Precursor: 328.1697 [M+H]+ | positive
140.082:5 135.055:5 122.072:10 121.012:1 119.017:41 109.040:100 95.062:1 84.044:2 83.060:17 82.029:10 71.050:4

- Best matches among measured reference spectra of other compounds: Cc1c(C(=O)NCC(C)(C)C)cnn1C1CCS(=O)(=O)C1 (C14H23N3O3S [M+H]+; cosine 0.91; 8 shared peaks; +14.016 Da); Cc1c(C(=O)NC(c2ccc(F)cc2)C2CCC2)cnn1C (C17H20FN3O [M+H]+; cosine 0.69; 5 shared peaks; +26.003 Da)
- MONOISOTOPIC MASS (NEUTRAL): 327.1617
- Anyone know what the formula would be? C15H25N3O3S
- Fragment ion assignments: 140.082 C6H10N3O+, 122.072 C6H8N3+, 119.017 C4H7O2S+, 109.040 C5H5N2O+, 83.060 C4H7N2+
- Neutral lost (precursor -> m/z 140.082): C9H16O2S
- Groups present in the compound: amide; sulfone; pyrazole
- Annotation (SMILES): CCC(CC)N(C)C(=O)c1cnn(C2CCS(=O)(=O)C2)c1C
- Instrument: Bruker timsTOF Pro 2
- Collision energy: 60 eV
- Collision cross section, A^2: 181.1
